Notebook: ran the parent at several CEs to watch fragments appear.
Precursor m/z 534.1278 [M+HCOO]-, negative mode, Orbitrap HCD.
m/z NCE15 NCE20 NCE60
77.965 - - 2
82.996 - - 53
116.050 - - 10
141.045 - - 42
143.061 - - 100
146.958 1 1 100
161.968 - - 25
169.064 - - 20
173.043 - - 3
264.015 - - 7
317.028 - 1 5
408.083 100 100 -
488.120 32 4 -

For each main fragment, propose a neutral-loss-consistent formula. 488.120 C25H22N5O2S2-, 161.968 C4H4NO2S2-, 146.958 C4H3O2S2-, 82.996 C4H3S-
Give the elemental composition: C25H23N5O2S2
What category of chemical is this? Benzodiazepines / 1,4-benzodiazepines
What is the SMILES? N#Cc1ccc2c(c1)CN(S(=O)(=O)c1cccs1)C(Cc1ccccc1)CN2Cc1cnc[nH]1
